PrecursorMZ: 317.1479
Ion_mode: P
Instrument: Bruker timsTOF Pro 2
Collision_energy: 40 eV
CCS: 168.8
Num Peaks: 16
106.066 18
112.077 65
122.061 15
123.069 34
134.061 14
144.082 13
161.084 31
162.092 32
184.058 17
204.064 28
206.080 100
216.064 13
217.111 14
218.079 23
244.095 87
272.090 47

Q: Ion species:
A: [M+H]+
Q: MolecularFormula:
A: C15H19F3N2O2
Q: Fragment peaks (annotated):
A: 244.095 C12H13F3NO+, 206.080 C9H11F3NO+, 112.077 C6H10NO+
Q: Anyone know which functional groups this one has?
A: lactam; aniline nitrogen; benzene ring; trifluoromethyl
Q: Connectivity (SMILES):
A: Cc1ccc(NC2CCNC(=O)CC2)c(OCC(F)(F)F)c1
